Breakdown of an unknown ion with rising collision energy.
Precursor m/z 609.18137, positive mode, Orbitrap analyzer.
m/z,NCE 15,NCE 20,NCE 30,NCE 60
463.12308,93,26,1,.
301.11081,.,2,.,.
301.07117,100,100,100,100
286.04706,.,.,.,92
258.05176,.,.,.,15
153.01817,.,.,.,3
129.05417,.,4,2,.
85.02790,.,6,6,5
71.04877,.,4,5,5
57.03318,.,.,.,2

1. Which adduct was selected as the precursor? [M+H]+
2. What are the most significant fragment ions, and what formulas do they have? 463.12308 C22H23O11+, 301.07117 C16H13O6+, 286.04706 C15H10O6+, 258.05176 C14H10O5+
3. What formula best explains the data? C28H32O15
4. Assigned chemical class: Flavonoids / Flavonoid glycosides
5. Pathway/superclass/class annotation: Shikimates and Phenylpropanoids; Flavonoids; Flavones
6. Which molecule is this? diosmin
7. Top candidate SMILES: COc1ccc(-c2cc(=O)c3c(O)cc(OC4OC(COC5OC(C)C(O)C(O)C5O)C(O)C(O)C4O)cc3o2)cc1O
